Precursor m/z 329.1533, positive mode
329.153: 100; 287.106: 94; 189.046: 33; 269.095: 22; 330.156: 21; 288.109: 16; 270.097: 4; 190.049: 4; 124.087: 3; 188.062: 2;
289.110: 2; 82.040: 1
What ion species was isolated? [M+H]+. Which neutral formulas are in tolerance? C18H21ClN4 (+1.7 ppm), C8H19ClF2N10 (+2.9 ppm), C16H17FN6O (+3.8 ppm), C15H27ClF2OS (+6.4 ppm), C13H27ClFN2O2P (-6.8 ppm); 50 CHNOPSFCl formulas within 10 ppm. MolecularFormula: C16H17FN6O. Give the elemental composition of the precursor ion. C16H18FN6O+. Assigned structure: CC(C)n1cnnc1CNC(=O)c1ccn(-c2cccc(F)c2)n1. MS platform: Bruker timsTOF Pro 2. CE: 20 eV. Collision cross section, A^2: 183.6.
